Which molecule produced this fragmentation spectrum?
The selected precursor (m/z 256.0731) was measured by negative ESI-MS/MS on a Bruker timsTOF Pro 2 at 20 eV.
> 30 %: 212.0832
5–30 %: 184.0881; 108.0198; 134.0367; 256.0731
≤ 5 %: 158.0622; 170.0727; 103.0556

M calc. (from [M-H]-): 256.0731 + 1.0073 = 257.0804 Da
Candidates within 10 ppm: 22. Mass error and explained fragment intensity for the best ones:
C13H11N3O3 +1.3 ppm, 86%
C6H17ClN5O2P -1.8 ppm, 12%
C11H13F2N3S +2.1 ppm, 12%
m/z 212.0832 is explained by C13H11N3O3 as C12H10N3O-; no subformula of C11H13F2N3S matches it.
Formula C13H11N3O3 matches the most product ion signal (+1.3 ppm, 10 rings plus double bonds).
So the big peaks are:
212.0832 C12H10N3O-, loss of carbon dioxide (CO2)
184.0881 C11H10N3-, loss of C2O3
158.0622 C10H8NO-, loss of C3H2N2O2
134.0367 C6H4N3O-, loss of C7H6O2
108.0198 C4H2N3O-, loss of C9H8O2
Which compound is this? 1-oxo-N-(1H-pyrazol-4-yl)-3,4-dihydro-1H-2-benzopyran-3-carboxamide, C13H11N3O3, SMILES O=C1OC(C(=O)Nc2cn[nH]c2)Cc2ccccc21.
